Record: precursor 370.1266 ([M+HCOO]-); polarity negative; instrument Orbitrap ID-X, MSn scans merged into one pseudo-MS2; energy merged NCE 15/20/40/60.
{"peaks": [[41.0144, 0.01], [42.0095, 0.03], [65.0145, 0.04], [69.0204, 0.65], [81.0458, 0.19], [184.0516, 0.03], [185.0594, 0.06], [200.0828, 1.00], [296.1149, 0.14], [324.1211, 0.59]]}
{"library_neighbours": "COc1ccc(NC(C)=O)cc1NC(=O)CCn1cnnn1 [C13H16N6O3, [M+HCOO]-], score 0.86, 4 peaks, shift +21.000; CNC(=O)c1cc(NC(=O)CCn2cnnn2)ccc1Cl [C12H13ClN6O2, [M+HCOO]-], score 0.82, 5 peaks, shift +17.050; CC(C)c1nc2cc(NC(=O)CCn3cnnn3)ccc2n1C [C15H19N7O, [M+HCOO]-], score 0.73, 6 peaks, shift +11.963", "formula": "C15H15N7O2", "precursor_ion": "C16H16N7O4-", "neutral_losses": "CH2O2 (formic acid from the adduct) to 324.1211", "smiles": "Cn1ccnc1C(=O)c1ccc(NC(=O)CCn2cnnn2)cc1"}
